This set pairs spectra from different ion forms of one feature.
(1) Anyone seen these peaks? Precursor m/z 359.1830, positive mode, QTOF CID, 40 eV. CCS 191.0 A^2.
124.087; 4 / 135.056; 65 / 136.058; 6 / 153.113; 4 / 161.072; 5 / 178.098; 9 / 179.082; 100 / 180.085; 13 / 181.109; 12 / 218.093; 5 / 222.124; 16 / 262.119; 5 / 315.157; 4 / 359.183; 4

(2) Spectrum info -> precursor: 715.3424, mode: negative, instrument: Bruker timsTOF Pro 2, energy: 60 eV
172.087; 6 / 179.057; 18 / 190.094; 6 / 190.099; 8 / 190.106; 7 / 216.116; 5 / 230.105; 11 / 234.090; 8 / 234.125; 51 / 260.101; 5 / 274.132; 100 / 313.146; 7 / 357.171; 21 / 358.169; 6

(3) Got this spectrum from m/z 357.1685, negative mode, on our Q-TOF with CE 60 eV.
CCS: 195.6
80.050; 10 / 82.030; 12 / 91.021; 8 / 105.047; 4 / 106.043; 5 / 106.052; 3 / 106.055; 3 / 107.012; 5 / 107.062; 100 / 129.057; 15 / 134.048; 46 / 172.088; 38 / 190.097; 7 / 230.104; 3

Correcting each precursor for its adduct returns 358.1757 from 359.1830 as [M+H]+, 358.1748 from 715.3424 as [2M-H]-, 358.1758 from 357.1685 as [M-H]-.
Q: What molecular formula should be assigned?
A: C17H22N6O3
Q: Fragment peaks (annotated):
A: from the [M+H]+ precursor, 222.124 C11H16N3O2+, 181.109 C8H13N4O+, 179.082 C9H11N2O2+, 178.098 C9H12N3O+, 135.056 C7H7N2O+
Q: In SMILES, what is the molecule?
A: CC1Cc2c(C(=O)N3CCN(c4cnn(C)c4)C(=O)C3)n[nH]c2C(C)O1
